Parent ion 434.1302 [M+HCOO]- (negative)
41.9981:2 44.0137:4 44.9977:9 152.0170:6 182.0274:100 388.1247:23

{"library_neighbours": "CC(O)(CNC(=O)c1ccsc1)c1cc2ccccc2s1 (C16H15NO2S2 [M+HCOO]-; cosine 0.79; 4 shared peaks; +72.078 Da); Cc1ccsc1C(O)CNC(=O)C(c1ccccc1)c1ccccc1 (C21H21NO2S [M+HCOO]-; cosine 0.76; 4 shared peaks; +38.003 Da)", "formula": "C18H20FN5O2S", "groups": "alcohol, urea, benzene ring, thiophene, aryl fluoride", "smiles": "Cc1c(NC(=O)NC(CCO)c2cccs2)nnn1Cc1ccccc1F", "instrument": "Orbitrap ID-X", "collision_energy": "NCE 15"}
